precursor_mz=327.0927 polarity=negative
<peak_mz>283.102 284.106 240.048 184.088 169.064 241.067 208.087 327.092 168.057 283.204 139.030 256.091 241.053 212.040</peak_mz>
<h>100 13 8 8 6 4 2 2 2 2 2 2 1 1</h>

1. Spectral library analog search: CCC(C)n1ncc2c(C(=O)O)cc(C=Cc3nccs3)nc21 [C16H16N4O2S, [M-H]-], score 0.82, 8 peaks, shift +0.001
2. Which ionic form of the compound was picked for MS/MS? [M-H]-
3. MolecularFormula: C16H16N4O2S
4. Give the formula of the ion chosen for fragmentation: C16H15N4O2S-
5. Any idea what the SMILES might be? Cc1cnc(C=Cc2cc(C(=O)O)c3cnn(C(C)C)c3n2)s1
6. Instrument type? Bruker timsTOF Pro 2
7. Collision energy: 20/40/60 eV combined
8. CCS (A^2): 190.9
